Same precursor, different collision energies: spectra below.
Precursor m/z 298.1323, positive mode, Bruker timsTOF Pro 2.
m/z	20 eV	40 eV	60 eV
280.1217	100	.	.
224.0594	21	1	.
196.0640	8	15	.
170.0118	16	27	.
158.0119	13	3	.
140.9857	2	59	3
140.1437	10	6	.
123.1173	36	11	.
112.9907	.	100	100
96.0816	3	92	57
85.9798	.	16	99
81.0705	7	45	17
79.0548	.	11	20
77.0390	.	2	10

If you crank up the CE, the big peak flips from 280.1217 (C14H19ClN3O+) to 112.9907 (C4H2ClN2+).
{"adduct": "[M+H]+", "fragments": "280.1217 C14H19ClN3O+, 224.0594 C10H11ClN3O+, 196.0640 C9H11ClN3+, 170.0118 C6H5ClN3O+, 158.0119 C5H5ClN3O+, 140.9857 C5H2ClN2O+, 123.1173 C9H15+, 112.9907 C4H2ClN2+", "formula": "C14H20ClN3O2", "smiles": "C1CCN(C(=O)c2ncncc2Cl)C1(CO)CC(C)C", "name": "[1-(5-chloropyrimidine-4-carbonyl)-2-(2-methylpropyl)pyrrolidin-2-yl]methanol"}
